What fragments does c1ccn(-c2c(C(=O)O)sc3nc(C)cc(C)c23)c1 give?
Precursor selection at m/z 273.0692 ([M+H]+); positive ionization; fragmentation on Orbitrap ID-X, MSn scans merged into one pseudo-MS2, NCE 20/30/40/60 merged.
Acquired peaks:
168.0810 341
172.0217 698
186.0374 334
187.0452 589
195.0918 669
196.0997 711
214.0561 925
229.0795 999
